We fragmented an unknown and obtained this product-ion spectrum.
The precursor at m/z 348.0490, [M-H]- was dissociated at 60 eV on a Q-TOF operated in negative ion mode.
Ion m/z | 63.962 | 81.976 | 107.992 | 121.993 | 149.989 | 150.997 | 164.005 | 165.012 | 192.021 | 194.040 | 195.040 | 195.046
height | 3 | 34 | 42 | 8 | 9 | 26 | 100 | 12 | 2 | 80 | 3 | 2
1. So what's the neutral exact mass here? 349.0555
2. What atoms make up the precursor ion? C15H14N3O3S2-
3. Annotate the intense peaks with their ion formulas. 194.040 C8H8N3OS-; 164.005 C7H4N2OS-; 81.976 C3NS-
4. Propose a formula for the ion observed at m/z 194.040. C8H8N3OS-
5. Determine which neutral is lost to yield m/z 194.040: C7H6O2S
6. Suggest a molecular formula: C15H15N3O3S2
7. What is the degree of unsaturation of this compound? 10
8. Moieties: sulfonamide; benzene ring; thiophene; pyrimidine
9. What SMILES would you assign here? CN(Cc1nc2ccsc2c(=O)[nH]1)S(=O)(=O)Cc1ccccc1
